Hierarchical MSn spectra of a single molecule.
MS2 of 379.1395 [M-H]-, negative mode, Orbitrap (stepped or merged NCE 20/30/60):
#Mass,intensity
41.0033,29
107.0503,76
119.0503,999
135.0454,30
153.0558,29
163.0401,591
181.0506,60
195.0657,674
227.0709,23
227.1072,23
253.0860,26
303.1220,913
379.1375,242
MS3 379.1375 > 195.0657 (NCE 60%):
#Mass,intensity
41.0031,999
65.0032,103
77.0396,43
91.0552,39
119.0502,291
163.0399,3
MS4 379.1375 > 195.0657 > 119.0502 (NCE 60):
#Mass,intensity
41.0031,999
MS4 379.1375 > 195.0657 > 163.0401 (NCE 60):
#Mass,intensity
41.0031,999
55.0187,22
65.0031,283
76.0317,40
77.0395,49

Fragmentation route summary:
C19H23O8- -(C9H12O4)-> C10H11O4- -(C2H4O3)-> C8H7O-
C19H23O8- -(C9H12O4)-> C10H11O4- -(CH4O)-> C9H7O3-
Q: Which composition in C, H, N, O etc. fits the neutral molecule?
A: C19H24O8
Q: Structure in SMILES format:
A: COC(=O)c1c(C)cc(O)c(C)c1OC1C(=O)C(C)=C(O)C(O)C1(C)OC
Q: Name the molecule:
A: methyl 2-(4,5-dihydroxy-6-methoxy-3,6-dimethyl-2-oxocyclohex-3-en-1-yl)oxy-4-hydroxy-3,6-dimethylbenzoate
Q: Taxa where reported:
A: Penicillium roseopurpureum
